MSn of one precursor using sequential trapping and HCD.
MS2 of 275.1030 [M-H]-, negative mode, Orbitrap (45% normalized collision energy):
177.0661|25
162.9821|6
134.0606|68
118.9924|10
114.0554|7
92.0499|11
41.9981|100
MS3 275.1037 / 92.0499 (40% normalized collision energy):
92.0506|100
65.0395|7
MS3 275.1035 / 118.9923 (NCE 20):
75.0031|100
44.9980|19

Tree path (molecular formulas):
C14H15N2O4-, minus C8H9NO4 gives C6H6N-
FORMULA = C14H16N2O4
SMILES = CC(=O)Nc1ccc(C(=O)NCC2(C(=O)O)CC2)cc1
